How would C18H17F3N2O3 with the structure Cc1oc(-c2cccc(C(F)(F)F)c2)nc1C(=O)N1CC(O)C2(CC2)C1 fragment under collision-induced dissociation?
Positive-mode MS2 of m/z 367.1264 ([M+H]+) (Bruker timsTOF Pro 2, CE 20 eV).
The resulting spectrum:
m/z: 254.0429 271.0705 272.0542 283.0697 349.1164 367.1274
Intensity: 100 4 7 9 93 17
